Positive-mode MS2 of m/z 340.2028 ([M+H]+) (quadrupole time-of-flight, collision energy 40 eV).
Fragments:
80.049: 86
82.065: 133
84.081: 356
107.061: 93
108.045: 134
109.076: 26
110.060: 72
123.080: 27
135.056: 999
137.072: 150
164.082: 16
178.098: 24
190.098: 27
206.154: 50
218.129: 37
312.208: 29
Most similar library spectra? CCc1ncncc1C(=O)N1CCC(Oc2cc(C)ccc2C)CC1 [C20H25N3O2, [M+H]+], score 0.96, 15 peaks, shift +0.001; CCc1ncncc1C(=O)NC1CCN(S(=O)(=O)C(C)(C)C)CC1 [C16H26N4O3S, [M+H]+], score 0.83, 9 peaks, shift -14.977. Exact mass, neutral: 339.1947. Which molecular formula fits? C20H25N3O2. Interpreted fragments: 137.072 C7H9N2O+; 135.056 C7H7N2O+; 108.045 C6H6NO+; 84.081 C5H10N+; 82.065 C5H8N+. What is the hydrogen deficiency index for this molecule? 10. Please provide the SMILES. CCc1ncncc1C(=O)N1CCC(Oc2ccc(C)c(C)c2)CC1.
